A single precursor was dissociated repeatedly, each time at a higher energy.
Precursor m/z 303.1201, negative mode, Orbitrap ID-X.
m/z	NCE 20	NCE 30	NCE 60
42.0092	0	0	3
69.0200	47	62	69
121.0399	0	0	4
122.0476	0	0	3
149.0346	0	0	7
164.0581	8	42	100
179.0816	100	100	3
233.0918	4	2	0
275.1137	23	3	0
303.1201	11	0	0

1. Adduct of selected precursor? [M-H]-
2. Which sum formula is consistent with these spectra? C13H16N6O3
3. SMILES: COc1ccc(NC(C)=O)cc1NC(=O)CCn1cnnn1
